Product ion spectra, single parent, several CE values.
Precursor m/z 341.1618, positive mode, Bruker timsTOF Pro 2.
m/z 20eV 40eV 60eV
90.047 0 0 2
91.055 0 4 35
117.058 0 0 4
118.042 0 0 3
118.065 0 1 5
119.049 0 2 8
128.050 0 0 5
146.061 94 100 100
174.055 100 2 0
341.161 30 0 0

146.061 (C9H8NO+) becomes the base peak at high energy, while 174.055 (C10H8NO2+) holds that role at low energy.
Identify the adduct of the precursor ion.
[M+H]+
Give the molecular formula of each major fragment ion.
174.055 C10H8NO2+, 146.061 C9H8NO+, 91.055 C7H7+
What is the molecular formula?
C18H20N4O3
Which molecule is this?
2-(1-oxo-2,3-dihydro-1H-isoindol-2-yl)-N-[(1S,2R)-2-(1H-pyrazol-4-yloxy)cyclopentyl]acetamide
Q: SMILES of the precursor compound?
O=C(CN1Cc2ccccc2C1=O)NC1CCCC1Oc1cn[nH]c1
